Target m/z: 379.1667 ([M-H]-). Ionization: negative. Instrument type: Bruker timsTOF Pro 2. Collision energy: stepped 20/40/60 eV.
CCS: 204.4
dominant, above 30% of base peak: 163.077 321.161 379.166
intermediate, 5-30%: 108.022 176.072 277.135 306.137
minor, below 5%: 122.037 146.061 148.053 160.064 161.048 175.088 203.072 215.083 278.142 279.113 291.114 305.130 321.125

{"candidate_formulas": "C22H24N2O4 (+1.0 ppm), C10H27F2N6O5P (-2.3 ppm), C18H31F2O2PS (-2.8 ppm), C15H21FN8O3 (+5.0 ppm); 85 CHNOPSFCl formulas within 10 ppm", "formula": "C22H24N2O4", "rdbe": "12", "smiles": "CN1C(=O)CCc2cc(NC(=O)COc3cccc4c3OC(C)(C)C4)ccc21"}
